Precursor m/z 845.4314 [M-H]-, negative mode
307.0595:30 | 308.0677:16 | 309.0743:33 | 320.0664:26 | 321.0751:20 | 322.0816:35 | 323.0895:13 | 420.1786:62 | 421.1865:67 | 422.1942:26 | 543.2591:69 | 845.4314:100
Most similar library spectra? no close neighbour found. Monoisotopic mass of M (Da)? 846.4415. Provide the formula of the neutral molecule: C46H62N4O11. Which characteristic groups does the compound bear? ester; lactam; ketone; phenol; alcohol; methoxy; tertiary amine. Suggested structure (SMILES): COC1C=COC2(C)Oc3c(C)c(O)c4c(O)c(c5c(c4c3C2=O)=NC2(CCN(CC(C)C)CC2)N=5)NC(=O)C(C)=CC=CC(C)C(O)C(C)C(O)C(C)C(OC(C)=O)C1C. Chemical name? rifabutin. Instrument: Orbitrap ID-X. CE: stepped or merged NCE 20/45/60.
